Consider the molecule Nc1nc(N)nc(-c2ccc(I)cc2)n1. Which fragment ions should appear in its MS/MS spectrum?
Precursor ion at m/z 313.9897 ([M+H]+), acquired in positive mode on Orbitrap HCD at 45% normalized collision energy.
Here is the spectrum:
Ion m/z	Abund
313.990	0.34
271.968	0.08
246.973	0.05
229.946	0.56
187.085	1.00
186.078	0.30
145.064	0.03
103.042	0.04
85.051	0.53
68.024	0.16
43.029	0.68
